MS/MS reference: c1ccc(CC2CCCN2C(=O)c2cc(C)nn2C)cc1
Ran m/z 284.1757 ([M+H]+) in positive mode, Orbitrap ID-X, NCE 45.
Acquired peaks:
strong (>30%): 70.065 [C4H8N+] 91.054 [C7H7+] 123.055 [C6H7N2O+]
medium (5-30%): 96.068 [C5H8N2+] 97.076 [C5H9N2+] 117.070 [C9H9+] 145.101 [C11H13+] 170.097 [C12H12N+] 188.107 [C12H14NO+] 284.177 [C17H22N3O+]
weak (<5%): 67.054 [C5H7+] 81.045 [C4H5N2+] 105.070 [C8H9+] 143.086 [C11H11+] 160.112 [C11H14N+]
